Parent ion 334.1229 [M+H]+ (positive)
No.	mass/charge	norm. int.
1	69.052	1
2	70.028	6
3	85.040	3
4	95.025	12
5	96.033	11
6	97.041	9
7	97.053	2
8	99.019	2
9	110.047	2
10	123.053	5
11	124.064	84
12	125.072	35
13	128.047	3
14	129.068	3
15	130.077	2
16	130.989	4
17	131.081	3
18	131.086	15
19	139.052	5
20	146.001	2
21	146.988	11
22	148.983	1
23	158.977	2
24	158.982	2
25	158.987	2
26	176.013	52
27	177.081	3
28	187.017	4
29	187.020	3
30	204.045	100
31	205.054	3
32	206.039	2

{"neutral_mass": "333.1147", "formula": "C16H19N3O3S", "precursor_ion": "C16H20N3O3S+", "fragments": "130.989 C3H3N2O2S+; 123.053 C6H7N2O+", "smiles": "O=S(=O)(NC1CCCc2ccccc21)c1cnn2c1OCCC2", "instrument": "Bruker timsTOF Pro 2", "collision_energy": "40 eV", "ccs": "173.4"}
